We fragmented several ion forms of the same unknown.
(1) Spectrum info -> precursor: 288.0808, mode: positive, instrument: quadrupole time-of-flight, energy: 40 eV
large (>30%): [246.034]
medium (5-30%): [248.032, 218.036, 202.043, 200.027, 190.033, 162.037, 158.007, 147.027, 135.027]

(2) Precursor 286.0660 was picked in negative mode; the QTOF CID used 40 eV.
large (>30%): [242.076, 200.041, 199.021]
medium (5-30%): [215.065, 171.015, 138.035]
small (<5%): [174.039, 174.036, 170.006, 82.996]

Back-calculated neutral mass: 287.0735 from 288.0808 as [M+H]+; 287.0733 from 286.0660 as [M-H]-.
{"formula": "C14H13N3O2S", "fragments": "from the [M-H]- precursor, 242.076 C13H12N3S-", "smiles": "c1ccsc1-c1cc(C(=O)O)c2cnn(C(C)C)c2n1", "name": "1-(propan-2-yl)-6-(thiophen-2-yl)-1H-pyrazolo[3,4-b]pyridine-4-carboxylic acid"}
